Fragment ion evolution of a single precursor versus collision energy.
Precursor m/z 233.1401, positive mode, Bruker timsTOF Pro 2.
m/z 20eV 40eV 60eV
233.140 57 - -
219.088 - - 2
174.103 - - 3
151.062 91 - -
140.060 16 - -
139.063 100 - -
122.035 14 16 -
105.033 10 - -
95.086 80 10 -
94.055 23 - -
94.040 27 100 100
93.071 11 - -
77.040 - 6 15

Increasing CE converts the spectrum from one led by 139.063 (C5H7N4O+) to one led by 94.040 (C4H4N3+).
ADDUCT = [M+H-H2O]+
FORMULA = C12H18N4O2
SMILES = Nc1nccnc1C(=O)NCC1CCCCC1O
